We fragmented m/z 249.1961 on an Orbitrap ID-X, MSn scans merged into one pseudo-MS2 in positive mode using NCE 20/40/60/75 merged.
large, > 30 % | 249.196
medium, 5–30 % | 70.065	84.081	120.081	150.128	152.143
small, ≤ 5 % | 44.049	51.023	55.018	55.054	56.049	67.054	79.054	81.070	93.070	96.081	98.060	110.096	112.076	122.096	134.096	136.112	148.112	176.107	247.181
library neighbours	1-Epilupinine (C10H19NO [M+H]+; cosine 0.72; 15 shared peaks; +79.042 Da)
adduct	[M+H]+
formula	C15H24N2O
diagnostic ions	84.081 = tetrahydropyridinium (piperidine type)
class	Alkaloids and derivatives > Lupin alkaloids > Matrine alkaloids
np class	Alkaloids; Lysine alkaloids; Quinolizidine alkaloids
groups	lactam, tertiary amine, piperidine
smiles	O=C1CCCC2C3CCCN4CCCC(CN12)C34
name	Sophoridine
main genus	Sophora
